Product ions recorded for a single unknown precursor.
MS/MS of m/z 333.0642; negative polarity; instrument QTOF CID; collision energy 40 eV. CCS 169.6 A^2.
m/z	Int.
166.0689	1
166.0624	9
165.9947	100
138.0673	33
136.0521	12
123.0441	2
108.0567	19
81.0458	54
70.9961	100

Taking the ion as [M-H]-, the neutral mass is 333.0642 + 1.0073 = 334.0715 Da.
Formula: C12H13F3N4O2S, +1.0 ppm, RDBE 7 (one of 99 candidates at 10 ppm).
Main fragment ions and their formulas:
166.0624 C7H8N3O2-, loss of C5H4F3NS
165.9947 C5H3F3NS-, loss of C7H9N3O2
138.0673 C6H8N3O-, loss of C6H4F3NOS
136.0521 C6H6N3O-, loss of C6H6F3NOS
108.0567 C5H6N3-, loss of C7H6F3NO2S
81.0458 C4H5N2-, loss of C8H7F3N2O2S
Matched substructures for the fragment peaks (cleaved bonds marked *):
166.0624 *C(=O)NC(CO)c1ccnn1C
165.9947 *c1sc(C(F)(F)F)nc1C
138.0673 *NC(CO)c1ccnn1C
136.0521 *C(=O)NC(*)c1ccnn1C
Identified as N-[2-hydroxy-1-(1-methyl-1H-pyrazol-5-yl)ethyl]-4-methyl-2-(trifluoromethyl)-1,3-thiazole-5-carboxamide (C12H13F3N4O2S); SMILES: Cc1nc(C(F)(F)F)sc1C(=O)NC(CO)c1ccnn1C
